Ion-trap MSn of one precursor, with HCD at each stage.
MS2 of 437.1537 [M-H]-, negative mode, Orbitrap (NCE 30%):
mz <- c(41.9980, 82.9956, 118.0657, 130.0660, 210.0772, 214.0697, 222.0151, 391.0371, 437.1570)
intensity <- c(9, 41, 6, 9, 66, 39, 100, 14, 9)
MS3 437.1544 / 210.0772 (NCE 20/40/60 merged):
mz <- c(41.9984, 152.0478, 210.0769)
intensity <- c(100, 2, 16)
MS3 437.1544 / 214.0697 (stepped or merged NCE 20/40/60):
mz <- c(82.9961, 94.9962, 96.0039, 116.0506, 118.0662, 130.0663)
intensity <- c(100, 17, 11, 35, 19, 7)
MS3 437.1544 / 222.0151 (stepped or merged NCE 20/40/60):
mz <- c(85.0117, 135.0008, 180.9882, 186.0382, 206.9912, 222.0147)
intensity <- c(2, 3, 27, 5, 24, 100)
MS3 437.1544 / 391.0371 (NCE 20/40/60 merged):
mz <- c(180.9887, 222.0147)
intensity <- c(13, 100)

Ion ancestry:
C24H25N2O4S-, minus C14H13NS gives C10H12NO4-
C24H25N2O4S-, minus C11H13NO4 gives C13H12NS-
Neutral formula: C24H26N2O4S. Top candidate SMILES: c1ccc(C(CNC(=O)c2cc(OC)c(OC)c(OC)c2)N2CCc3ccccc32)s1.
